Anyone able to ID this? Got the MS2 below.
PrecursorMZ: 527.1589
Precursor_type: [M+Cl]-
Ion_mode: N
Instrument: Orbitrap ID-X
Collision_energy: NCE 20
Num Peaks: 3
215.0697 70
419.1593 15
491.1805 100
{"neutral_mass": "492.1897", "precursor_ion": "C27H28ClN2O7-", "fragments": "491.1805 C27H27N2O7-", "neutral_losses": "ClH (hydrogen chloride) to 491.1805", "formula": "C27H28N2O7", "rdbe": "15", "groups": "carboxylic acid; amide; benzene ring", "smiles": "C(=O)(COc1cc(C)cc2oc(=O)c3c(c12)CCC3)NC(Cc1ccccc1)C(=O)NCCC(=O)O", "name": "EiM07-17368"}
